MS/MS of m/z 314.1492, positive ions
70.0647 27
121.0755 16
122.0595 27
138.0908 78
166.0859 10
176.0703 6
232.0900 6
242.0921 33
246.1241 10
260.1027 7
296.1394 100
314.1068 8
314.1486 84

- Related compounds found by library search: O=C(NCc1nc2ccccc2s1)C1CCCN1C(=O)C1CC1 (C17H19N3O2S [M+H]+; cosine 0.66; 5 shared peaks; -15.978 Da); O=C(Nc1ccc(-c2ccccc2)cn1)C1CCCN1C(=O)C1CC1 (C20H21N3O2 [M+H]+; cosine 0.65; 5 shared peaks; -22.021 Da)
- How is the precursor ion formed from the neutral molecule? [M+H]+
- So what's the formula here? C17H19N3O3
- Proposed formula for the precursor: C17H20N3O3+
- Assign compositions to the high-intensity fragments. 296.1394 C17H18N3O2+, 260.1027 C13H14N3O3+, 246.1241 C13H16N3O2+, 242.0921 C13H12N3O2+, 176.0703 C10H10NO2+, 122.0595 C7H8NO+, 121.0755 C7H9N2+
- Structural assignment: O=C(NCC(O)c1ccccn1)c1ccnc(OCC2CC2)c1
- Instrument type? Orbitrap ID-X
- Energy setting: NCE 20%
